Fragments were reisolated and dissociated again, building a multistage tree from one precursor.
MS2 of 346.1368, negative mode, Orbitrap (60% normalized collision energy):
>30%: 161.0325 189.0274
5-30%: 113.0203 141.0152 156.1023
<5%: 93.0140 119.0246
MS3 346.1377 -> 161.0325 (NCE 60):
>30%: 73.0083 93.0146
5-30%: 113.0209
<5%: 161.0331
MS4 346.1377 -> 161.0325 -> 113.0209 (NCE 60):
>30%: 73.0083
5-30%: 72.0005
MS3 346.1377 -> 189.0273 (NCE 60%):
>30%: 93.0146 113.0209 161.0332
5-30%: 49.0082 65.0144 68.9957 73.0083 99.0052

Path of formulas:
C15H19F3N3O3- -(C9H15NO3)-> C6H4F3N2- -(FHN2)-> C6H3F2-
1. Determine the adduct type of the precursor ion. [M-H]-
2. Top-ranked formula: C15H20F3N3O3
3. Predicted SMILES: C(CC(=O)O)C1CCCN(C(=O)Cc2cc(C(F)(F)F)nn2C)C1
